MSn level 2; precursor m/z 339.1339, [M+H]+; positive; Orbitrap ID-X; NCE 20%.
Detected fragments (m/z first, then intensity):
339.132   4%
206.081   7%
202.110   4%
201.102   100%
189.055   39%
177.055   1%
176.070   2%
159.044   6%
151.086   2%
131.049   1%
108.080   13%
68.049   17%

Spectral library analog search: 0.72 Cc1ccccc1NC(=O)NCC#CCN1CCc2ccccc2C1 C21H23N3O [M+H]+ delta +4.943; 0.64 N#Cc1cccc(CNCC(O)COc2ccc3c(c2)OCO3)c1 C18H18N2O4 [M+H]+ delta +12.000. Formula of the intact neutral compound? C19H18N2O4. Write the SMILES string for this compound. Cc1ccccc1NC(=O)NCC#CCOc1ccc2c(c1)OCO2.
